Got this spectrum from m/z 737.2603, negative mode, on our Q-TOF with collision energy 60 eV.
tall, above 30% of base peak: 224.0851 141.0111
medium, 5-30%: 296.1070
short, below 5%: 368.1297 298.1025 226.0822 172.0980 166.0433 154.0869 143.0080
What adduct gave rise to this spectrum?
[2M-H]-
Formula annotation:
C18H24ClNO5
Structure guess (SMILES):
Cc1cc(OC(C)C(=O)N(CCC(=O)O)C2CCOCC2)ccc1Cl
What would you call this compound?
3-[2-(4-chloro-3-methylphenoxy)-N-(oxan-4-yl)propanamido]propanoic acid
